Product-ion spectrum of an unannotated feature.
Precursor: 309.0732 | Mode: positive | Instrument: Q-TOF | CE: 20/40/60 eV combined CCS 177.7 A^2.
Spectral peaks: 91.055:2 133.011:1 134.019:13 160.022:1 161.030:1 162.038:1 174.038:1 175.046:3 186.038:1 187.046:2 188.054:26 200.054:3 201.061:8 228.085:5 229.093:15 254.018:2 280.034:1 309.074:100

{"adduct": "[M+H]+", "precursor_ion": "C14H17N2O2S2+", "fragments": "229.093 C14H15NS+, 188.054 C11H10NS+, 134.019 C8H6S+", "formula": "C14H16N2O2S2", "rdbe": "8", "groups": "sulfonamide; benzene ring; thiazole", "smiles": "NS(=O)(=O)c1ccc(-c2csc(C3CCCC3)n2)cc1"}
